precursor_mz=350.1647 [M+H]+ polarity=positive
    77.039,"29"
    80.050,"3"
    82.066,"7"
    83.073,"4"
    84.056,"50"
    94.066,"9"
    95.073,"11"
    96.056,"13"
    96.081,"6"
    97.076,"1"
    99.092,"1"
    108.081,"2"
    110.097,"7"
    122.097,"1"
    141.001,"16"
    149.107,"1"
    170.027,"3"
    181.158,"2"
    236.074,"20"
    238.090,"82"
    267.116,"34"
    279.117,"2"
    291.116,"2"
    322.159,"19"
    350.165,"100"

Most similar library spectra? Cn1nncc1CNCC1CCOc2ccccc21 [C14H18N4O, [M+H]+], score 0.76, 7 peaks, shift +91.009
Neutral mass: 349.1572
Candidate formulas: C16H23N5O2S (+0.5 ppm), C12H23N5O7 (-6.7 ppm), C13H27N5O2S2 (-9.1 ppm), C10H21FN9O2P (+9.8 ppm); 52 CHNOPSFCl formulas within 10 ppm
From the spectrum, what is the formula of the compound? C16H23N5O2S
Characteristic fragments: 77.039 = phenyl
Report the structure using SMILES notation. O=S(=O)(c1ccccc1)N1CCC(CNCc2cnnn2C)CC1
Instrument: Bruker timsTOF Pro 2
CE: 20/40/60 eV combined
CCS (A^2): 177.0
